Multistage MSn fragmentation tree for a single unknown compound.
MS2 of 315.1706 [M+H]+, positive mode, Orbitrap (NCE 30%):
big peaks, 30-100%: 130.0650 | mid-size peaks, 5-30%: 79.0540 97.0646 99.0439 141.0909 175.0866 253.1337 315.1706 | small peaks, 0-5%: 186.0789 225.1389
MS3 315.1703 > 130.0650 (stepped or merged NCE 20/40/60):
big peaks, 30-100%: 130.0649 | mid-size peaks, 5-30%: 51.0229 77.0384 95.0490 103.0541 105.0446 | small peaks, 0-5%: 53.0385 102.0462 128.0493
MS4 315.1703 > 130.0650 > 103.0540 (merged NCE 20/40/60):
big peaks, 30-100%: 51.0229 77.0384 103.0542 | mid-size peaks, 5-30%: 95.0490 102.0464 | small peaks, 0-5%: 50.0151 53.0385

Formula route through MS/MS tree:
C18H23N2O3+ -(C9H15NO3)-> C9H8N+ -(CHN)-> C8H7+
FORMULA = C18H22N2O3
SMILES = O=C(Cn1ccc2ccccc21)NC1CCC2OCCOC2C1
